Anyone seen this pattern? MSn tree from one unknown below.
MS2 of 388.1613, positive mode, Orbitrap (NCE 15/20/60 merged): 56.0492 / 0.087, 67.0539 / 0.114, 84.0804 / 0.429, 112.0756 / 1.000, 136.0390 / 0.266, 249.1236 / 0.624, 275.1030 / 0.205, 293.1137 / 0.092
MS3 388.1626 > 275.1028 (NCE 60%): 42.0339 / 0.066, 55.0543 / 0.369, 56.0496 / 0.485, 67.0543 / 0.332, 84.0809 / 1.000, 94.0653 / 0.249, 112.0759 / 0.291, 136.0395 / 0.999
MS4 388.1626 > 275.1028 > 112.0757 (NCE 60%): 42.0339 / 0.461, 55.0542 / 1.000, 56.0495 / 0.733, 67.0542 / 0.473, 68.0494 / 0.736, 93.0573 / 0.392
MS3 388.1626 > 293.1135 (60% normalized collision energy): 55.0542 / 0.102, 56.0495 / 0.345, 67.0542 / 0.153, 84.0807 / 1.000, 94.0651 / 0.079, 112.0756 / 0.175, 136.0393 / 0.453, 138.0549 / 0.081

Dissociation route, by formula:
C18H22N5O5+ -(C4H7N3O)-> C14H15N2O4+ -(C8H5NO3)-> C6H10NO+
{"adduct": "[M+H]+", "formula": "C18H21N5O5", "smiles": "Cc1noc(CNC(=O)N2CCC(C(=O)Nc3ccc4c(c3)OCO4)CC2)n1"}
